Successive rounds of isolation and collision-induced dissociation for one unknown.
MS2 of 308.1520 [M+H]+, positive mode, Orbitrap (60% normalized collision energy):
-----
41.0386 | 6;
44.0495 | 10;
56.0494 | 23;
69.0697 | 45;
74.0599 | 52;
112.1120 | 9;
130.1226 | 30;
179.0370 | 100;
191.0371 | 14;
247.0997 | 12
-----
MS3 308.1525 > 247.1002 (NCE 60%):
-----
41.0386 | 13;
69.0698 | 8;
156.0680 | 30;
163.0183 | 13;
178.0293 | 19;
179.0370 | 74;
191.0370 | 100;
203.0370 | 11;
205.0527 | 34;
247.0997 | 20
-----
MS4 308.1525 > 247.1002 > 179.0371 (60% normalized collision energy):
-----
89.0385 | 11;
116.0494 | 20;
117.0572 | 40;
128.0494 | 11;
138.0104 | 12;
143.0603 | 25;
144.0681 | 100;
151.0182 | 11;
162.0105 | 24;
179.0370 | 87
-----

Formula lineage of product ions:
C16H23ClN3O+ -(C2H7NO)-> C14H16ClN2+ -(C5H8)-> C9H8ClN2+
1. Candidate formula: C16H22ClN3O
2. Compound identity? Cletoquine
3. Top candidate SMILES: C(CCNCCO)C(C)Nc1ccnc2cc(Cl)ccc12
